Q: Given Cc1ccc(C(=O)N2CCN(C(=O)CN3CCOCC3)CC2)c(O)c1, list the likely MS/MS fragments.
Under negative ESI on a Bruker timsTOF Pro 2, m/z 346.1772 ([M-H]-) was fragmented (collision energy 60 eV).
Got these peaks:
82.0301:2 = C4H4NO-|92.0258:5|105.0334:2 = C7H5O-|106.0414:4|107.0503:100 = C7H7O-
121.0662:2 = C8H9O-|135.0447:3 = C8H7O2-|149.0598:6 = C9H9O2-|150.0547:5 = C8H8NO2-|176.0694:7
176.0740:12|219.1131:8 = C12H15N2O2-
CCS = 190.9
